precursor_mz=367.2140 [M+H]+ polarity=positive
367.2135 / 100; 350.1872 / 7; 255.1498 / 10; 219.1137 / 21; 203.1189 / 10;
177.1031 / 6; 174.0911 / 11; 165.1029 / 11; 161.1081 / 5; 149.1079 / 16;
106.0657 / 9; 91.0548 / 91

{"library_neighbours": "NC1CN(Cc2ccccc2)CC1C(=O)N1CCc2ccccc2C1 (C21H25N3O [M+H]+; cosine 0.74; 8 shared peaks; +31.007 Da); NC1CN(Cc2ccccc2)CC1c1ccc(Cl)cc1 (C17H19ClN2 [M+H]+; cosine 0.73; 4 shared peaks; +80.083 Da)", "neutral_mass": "366.2056", "formula": "C21H26N4O2", "precursor_ion": "C21H27N4O2+", "name": "4-amino-1-benzyl-N-(4-acetamido-3-methylphenyl)pyrrolidine-3-carboxamide", "smiles": "CC(=O)Nc1ccc(NC(=O)C2CN(Cc3ccccc3)CC2N)cc1C", "instrument": "Bruker timsTOF Pro 2", "collision_energy": "20/40/60 eV combined"}
